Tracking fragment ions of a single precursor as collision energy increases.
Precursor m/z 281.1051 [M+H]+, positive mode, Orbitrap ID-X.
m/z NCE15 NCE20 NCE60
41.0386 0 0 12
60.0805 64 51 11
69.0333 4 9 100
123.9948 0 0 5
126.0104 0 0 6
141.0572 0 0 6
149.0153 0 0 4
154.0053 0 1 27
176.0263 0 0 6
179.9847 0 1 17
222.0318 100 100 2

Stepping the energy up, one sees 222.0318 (C11H9ClNO2+) lose its lead to 69.0333 (C4H5O+).
- Which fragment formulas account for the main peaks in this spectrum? 222.0318 C11H9ClNO2+; 179.9847 C8H3ClNO2+; 154.0053 C7H5ClNO+; 69.0333 C4H5O+; 60.0805 C3H10N+; 41.0386 C3H5+
- Proposed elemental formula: C14H17ClN2O2
- Suggested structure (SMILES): CC(C)NC(=O)c1ccc(Cl)cc1NC(=O)C1CC1
